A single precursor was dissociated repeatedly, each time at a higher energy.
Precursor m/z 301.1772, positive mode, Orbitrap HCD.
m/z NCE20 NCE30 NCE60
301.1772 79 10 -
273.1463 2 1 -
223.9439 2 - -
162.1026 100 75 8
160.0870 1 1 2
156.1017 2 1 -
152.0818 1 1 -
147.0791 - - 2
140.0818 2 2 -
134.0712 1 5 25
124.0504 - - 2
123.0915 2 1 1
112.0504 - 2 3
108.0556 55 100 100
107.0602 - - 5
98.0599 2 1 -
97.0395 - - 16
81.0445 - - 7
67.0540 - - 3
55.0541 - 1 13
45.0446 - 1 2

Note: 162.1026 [C9H12N3+] is the top peak at low CE, replaced by 108.0556 [C5H6N3+] once the energy is high.
{"adduct": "[M+H]+", "fragments": "162.1026 C9H12N3+, 134.0712 C7H8N3+, 108.0556 C5H6N3+, 97.0395 C4H5N2O+, 55.0541 C4H7+", "formula": "C15H20N6O", "smiles": "CCOc1cc(NC2CCN(c3cnccn3)CC2)ncn1"}
